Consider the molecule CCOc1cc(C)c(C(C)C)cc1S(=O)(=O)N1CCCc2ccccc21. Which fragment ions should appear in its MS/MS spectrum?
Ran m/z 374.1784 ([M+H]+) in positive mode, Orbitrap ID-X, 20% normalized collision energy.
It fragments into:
(132.080, 325), (133.088, 999), (147.068, 21), (148.075, 142), (196.043, 245), (197.063, 24), (214.053, 30), (374.179, 64)
